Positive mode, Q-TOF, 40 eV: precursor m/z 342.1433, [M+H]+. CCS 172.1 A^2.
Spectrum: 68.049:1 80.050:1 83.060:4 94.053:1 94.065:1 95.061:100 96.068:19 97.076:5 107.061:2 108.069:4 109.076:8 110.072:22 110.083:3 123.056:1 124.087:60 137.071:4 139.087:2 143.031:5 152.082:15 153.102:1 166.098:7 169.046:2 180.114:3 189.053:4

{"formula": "C16H18F3N3O2", "groups": "amide; benzene ring; pyrazole; trifluoromethyl", "smiles": "CC(Oc1ccccc1C(F)(F)F)C(=O)N(C)Cc1cnn(C)c1", "name": "N-methyl-N-[(1-methyl-1H-pyrazol-4-yl)methyl]-2-[2-(trifluoromethyl)phenoxy]propanamide"}
